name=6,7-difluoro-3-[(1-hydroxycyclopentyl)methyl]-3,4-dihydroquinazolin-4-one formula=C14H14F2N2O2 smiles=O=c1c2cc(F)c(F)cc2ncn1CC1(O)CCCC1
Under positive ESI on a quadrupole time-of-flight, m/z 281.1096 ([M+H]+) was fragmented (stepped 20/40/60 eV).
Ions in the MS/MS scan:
MAJOR [>30%]: 183.038 / 281.110 | MODERATE [5-30%]: 101.020 / 128.031 / 156.026 / 166.014 | MINOR [<5%]: 140.031 / 165.027
